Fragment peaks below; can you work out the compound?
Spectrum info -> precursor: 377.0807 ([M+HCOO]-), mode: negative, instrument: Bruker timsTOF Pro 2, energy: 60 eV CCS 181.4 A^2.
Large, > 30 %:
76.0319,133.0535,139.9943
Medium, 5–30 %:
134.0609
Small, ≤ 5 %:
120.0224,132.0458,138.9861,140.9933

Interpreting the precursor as [M+HCOO]- gives M = 377.0807 - 44.9982, i.e. 332.0825 Da.
Of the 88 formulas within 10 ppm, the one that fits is C16H16N2O4S (-1.7 ppm, RDBE 10).
Assigned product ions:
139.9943 C6H4O2S-, loss of C11H13N2O4
134.0609 C8H8NO-, loss of C9H9NO5S
133.0535 C8H7NO-, loss of C9H10NO5S
76.0319 C6H4-, loss of C11H13N2O6S
Pretty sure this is CNC(=O)c1ccc(S(=O)(=O)N2CCOc3ccccc32)cc1 - formula checks out as C16H16N2O4S.
